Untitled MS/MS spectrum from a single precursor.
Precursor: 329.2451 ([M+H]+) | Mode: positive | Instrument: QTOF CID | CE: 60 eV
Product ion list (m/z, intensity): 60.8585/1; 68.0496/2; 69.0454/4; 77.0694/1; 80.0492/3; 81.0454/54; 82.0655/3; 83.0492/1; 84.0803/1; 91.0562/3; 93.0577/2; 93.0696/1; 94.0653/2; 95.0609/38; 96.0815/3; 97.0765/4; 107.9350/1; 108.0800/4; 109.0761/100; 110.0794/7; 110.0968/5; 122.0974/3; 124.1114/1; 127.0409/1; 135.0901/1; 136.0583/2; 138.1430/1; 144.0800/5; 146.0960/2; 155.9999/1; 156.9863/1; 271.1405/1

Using [M+H]+, the arithmetic 329.2451 - 1.0073 gives 328.2378 Da for M.
The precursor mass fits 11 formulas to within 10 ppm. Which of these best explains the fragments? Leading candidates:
C18H28N6 +0.8 ppm, 93%
C15H29FN6O -2.6 ppm, 91%
C15H32N6S -9.4 ppm, 90%
Parsimony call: C18H28N6 (+0.8 ppm, RDBE 8) beats C15H29FN6O, which covers the fragments equally but needs more heteroatom kinds.
How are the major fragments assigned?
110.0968 C7H12N+, loss of C11H17N5
109.0761 C6H9N2+, loss of C12H20N4
108.0800 C7H10N+, loss of C11H19N5
97.0765 C5H9N2+, loss of C13H20N4
95.0609 C5H7N2+, loss of C13H22N4
81.0454 C4H5N2+, loss of C14H24N4
69.0454 C3H5N2+, loss of C15H24N4
Assign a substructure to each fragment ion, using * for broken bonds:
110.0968 *C1CC12CCNCC2
109.0761 *Cc1nccn1CC
108.0800 *C1CC12CCNCC2
81.0454 *c1c[nH]nc1C
Result: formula C18H28N6, SMILES CCn1ccnc1CN(Cc1c[nH]nc1C)C1CC12CCNCC2
